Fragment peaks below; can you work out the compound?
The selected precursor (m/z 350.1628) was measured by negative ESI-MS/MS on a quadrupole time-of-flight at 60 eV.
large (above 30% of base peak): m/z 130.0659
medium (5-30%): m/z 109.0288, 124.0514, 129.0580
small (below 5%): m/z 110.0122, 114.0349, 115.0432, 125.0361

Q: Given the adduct [M-H]-, what is the neutral mass? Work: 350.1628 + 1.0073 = 351.1701 Da.
Taking C19H21N5O2 from the 41 candidates at 10 ppm (+1.6 ppm error, RDBE 12).
Diagnostic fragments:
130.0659 C9H8N-, loss of C10H12N4O2
129.0580 C9H7N-, loss of C10H13N4O2
124.0514 C5H6N3O-, loss of C14H14N2O
Spectrum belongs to 2-[4-(6-methoxypyrimidin-4-yl)piperazine-1-carbonyl]-6-methyl-1H-indole (C19H21N5O2); structure given as c1c(C(=O)N2CCN(c3cc(OC)ncn3)CC2)[nH]c2cc(C)ccc12.
